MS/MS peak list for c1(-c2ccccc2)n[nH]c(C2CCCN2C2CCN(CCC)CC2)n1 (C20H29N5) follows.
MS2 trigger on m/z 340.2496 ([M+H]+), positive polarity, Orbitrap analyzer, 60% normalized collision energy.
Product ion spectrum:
mass | Abundance | assignment
126.1273 | 100 | C8H16N+
98.0960 | 47 | C6H12N+
55.0539 | 22 | C4H7+
84.0804 | 22 | C5H10N+
124.1116 | 12 | C8H14N+
110.0960 | 10 | C7H12N+
72.0804 | 10 | C4H10N+
70.0647 | 9 | C4H8N+
56.0492 | 7 | C3H6N+
69.0695 | 6 | C5H9+
198.1021 | 5 | C12H12N3+
58.0648 | 4 | C3H8N+
241.1443 | 3 | C14H17N4+
96.0803 | 2 | C6H10N+
